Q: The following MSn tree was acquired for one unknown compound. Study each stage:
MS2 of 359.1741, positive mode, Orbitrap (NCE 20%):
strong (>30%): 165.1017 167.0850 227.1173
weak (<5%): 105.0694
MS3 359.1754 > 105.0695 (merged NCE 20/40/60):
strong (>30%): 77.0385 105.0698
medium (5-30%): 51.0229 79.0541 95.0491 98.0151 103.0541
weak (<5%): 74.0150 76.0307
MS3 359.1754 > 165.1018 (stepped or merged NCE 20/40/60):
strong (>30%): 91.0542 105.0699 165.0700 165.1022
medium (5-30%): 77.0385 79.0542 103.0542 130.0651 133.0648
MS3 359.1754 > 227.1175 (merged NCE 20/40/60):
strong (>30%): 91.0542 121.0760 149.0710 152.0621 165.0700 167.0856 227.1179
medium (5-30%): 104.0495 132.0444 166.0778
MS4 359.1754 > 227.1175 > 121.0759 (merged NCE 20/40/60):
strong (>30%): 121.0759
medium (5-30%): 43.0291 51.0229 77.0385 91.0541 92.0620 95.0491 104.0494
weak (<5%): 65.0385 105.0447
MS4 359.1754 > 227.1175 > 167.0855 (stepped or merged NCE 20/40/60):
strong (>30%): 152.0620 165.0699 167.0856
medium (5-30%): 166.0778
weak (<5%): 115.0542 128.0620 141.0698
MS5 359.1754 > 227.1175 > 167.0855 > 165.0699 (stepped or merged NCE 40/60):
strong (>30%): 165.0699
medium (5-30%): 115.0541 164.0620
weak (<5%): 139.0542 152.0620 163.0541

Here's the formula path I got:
C23H23N2O2+ -(C15H14N2O2)-> C8H9+
C23H23N2O2+ -(C14H10O)-> C9H13N2O+
C23H23N2O2+ -(C9H8O)-> C14H15N2O+ -(C7H6O)-> C7H9N2+
C23H23N2O2+ -(C9H8O)-> C14H15N2O+ -(CH4N2O)-> C13H11+ -(H2)-> C13H9+
PRECURSOR_TYPE: [M+H]+
What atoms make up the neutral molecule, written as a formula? C23H22N2O2
What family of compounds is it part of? Diphenylmethanes
Structure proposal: O=C(CCc1ccccc1)NNC(=O)C(c1ccccc1)c1ccccc1
